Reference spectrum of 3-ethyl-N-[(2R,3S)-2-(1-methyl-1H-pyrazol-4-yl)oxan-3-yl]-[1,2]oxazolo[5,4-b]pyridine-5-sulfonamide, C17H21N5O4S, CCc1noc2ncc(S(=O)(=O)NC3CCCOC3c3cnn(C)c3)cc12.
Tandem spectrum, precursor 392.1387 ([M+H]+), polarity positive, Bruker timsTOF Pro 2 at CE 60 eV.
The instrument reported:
major [30-100%]: 70.0654 [C4H8N+], 83.0606 [C4H7N2+], 95.0610 [C5H7N2+], 98.0608 [C5H8NO+]
moderate [5-30%]: 80.0495 [C5H6N+], 92.0138 [C5H2NO+], 94.0657, 109.0400 [C5H5N2O+], 109.0770 [C6H9N2+], 111.0560 [C5H7N2O+], 119.0249 [C6H3N2O+], 119.0614 [C7H7N2+], 120.0332, 121.0766 [C7H9N2+], 136.0873 [C7H10N3+], 137.0714 [C7H9N2O+], 137.0955, 147.0562 [C8H7N2O+], 165.1026 [C9H13N2O+], 175.0614
Collision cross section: 194.4
